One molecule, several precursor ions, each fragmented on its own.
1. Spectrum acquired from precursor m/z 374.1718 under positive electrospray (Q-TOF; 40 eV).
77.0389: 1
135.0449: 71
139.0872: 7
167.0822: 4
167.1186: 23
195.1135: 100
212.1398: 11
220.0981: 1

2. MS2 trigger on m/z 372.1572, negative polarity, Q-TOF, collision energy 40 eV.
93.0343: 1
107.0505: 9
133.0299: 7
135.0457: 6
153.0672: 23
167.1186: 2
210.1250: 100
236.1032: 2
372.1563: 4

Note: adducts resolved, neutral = 373.1645 from 374.1718 as [M+H]+, 373.1645 from 372.1572 as [M-H]-.
Suggest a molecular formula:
C19H23N3O5
Annotate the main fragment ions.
from the [M+H]+ precursor, 212.1398 C10H18N3O2+; 195.1135 C10H15N2O2+; 167.1186 C9H15N2O+; 139.0872 C7H11N2O+; 135.0449 C8H7O2+
Please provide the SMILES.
O=C(Cc1ccc2c(c1)OCO2)NCCCN1C(=O)NC2(CCCC2)C1=O
